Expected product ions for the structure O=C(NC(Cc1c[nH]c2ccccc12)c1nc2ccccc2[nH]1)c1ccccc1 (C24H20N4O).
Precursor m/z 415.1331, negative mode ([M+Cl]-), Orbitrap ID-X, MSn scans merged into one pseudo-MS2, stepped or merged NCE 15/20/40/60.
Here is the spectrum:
30-100%: m/z 379.1545 [C24H19N4O-],250.0974 [C15H12N3O-],120.0448 [C7H6NO-]
5-30%: m/z 258.1023 [C17H12N3-],147.0558,144.0561 [C8H6N3-],117.0454 [C7H5N2-],41.9982 [CNO-]
